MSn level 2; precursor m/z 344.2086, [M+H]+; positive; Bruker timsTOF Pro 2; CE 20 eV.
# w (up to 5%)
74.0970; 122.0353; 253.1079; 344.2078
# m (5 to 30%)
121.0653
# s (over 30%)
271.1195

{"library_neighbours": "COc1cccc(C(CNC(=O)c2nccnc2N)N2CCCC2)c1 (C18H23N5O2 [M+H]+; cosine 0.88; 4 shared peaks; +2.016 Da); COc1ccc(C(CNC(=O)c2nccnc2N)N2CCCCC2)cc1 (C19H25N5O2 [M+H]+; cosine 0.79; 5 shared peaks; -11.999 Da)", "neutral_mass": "343.2008", "formula": "C18H25N5O2", "groups": "amide, methoxy, tertiary amine, benzene ring", "smiles": "n1ccnc(N)c1C(=O)NCC(c1cccc(OC)c1)N(CC)CC", "name": "3-amino-N-[2-(diethylamino)-2-(3-methoxyphenyl)ethyl]pyrazine-2-carboxamide"}
